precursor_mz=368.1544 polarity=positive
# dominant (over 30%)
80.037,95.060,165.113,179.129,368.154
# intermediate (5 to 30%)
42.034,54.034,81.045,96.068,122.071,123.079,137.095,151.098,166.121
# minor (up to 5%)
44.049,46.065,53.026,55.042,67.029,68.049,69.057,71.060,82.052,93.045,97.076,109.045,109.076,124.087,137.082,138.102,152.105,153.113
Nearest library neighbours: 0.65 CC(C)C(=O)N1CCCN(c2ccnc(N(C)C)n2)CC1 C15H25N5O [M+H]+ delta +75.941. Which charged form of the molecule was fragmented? [M+H]+. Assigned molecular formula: C16H22FN5O2S. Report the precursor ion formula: C16H23FN5O2S+. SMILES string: Cc1nc(NCCNS(=O)(=O)c2cc(F)ccc2C)cc(N(C)C)n1. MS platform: Orbitrap ID-X, MSn scans merged into one pseudo-MS2. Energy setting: stepped or merged NCE 20/40/60.
